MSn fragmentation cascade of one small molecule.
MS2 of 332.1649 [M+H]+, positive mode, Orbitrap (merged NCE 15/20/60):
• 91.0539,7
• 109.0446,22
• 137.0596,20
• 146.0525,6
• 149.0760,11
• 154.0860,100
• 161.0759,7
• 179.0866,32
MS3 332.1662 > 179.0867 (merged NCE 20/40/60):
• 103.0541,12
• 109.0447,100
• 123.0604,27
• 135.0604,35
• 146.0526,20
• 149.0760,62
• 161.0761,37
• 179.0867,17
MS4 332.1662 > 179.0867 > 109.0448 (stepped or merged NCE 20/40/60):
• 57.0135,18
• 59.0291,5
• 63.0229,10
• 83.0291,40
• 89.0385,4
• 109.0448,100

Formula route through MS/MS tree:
C19H23FNO3+ -(C8H11NO2)-> C11H12FO+ -(C4H6O)-> C7H6F+
Molecular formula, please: C19H22FNO3. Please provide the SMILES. c1c(F)cccc1C1(NC(=O)c2occc2C(C)C)CCOCC1. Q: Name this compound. N-[4-(3-fluorophenyl)oxan-4-yl]-3-(propan-2-yl)furan-2-carboxamide.
